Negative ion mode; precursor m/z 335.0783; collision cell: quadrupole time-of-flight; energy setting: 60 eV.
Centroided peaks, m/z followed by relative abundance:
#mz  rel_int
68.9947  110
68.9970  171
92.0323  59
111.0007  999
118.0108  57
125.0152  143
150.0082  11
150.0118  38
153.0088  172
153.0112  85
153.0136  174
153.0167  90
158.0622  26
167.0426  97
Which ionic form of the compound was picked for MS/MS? [M-H]-
Formula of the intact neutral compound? C14H16ClF3N2O2
Label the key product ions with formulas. 111.0007 C6H4Cl-; 68.9970 C3HO2-; 68.9947 CF3-
Give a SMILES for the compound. c1cc(C2CN(C(=O)NC(C)C(F)(F)F)CCO2)ccc1Cl
